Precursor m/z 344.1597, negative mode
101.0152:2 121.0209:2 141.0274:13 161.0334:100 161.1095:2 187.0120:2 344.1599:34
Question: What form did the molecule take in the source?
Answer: [M-H]-
Question: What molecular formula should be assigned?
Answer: C16H22F3N3O2
Question: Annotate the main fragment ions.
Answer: 161.0334 C6H4F3N2-; 141.0274 C6H3F2N2-
Question: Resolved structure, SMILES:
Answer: CC(C)CC1(CO)CCCN1C(=O)Nc1ccc(C(F)(F)F)nc1
Question: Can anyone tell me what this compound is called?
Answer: 2-(hydroxymethyl)-2-(2-methylpropyl)-N-[6-(trifluoromethyl)pyridin-3-yl]pyrrolidine-1-carboxamide
Question: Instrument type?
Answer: Bruker timsTOF Pro 2
Question: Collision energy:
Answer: 20/40/60 eV combined
Question: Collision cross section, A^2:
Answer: 178.6
